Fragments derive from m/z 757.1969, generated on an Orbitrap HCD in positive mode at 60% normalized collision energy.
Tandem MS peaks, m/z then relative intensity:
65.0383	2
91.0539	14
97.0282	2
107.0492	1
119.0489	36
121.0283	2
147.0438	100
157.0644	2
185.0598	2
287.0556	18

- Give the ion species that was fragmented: [M+H]+
- Neutral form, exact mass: 756.1902
- Give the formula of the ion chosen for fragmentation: C36H37O18+
- Which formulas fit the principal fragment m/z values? 287.0556 C15H11O6+; 147.0438 C9H7O2+; 119.0489 C8H7O+
- Calculated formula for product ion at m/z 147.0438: C9H7O2+
- If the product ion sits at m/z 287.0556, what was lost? C21H26O12
- Diagnostic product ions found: 147.0438 = coumaroyl acylium, 91.0539 = benzyl/tropylium
- Formula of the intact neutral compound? C36H36O18
- Rings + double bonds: 19
- Predicted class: Flavonoid glycosides
- Predicted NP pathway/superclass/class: Shikimates and Phenylpropanoids > Flavonoids > Flavonols
- Annotated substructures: ester, phenol, alcohol, glycoside, benzene ring
- SMILES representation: O=C(C=Cc1ccc(O)cc1)OC1C(Oc2c(-c3ccc(O)cc3)oc3cc(OC4OC(CO)C(O)C(O)C4O)cc(O)c3c2=O)OC(CO)C(O)C1O
